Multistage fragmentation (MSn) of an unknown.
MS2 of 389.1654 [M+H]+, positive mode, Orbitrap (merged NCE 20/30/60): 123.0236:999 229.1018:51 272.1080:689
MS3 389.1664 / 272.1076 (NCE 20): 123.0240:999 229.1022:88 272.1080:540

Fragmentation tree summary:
C24H22FN2O2+, minus C8H7N gives C16H15FNO2+
FORMULA	C24H21FN2O2
SMILES	COc1ccc(C(CNC(=O)c2ccccc2F)c2c[nH]c3ccccc23)cc1
